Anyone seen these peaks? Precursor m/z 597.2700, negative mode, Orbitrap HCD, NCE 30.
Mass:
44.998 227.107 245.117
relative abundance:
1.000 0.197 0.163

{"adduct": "[M+HCOO]-", "candidate_formulas": "C27H45N4O2PS2 (-0.6 ppm), C32H40O8 (-0.9 ppm), C33H41FO4S (+1.5 ppm), C20H43F2N4O9P (-3.2 ppm); 172 CHNOPSFCl formulas within 5 ppm", "formula": "C32H40O8", "fragments": "245.117 C15H17O3-, 44.998 CHO2-", "class": "Lipids and lipid-like molecules / Prenol lipids", "smiles": "C12CCC(C)(O)C34C=CC(C)(C3C1OC(=O)C2=C)C1(C4)C(=O)OC2C3C(C)=CCC3C(C)(O)CC(OC(C)=O)C21", "name": "Handelin"}
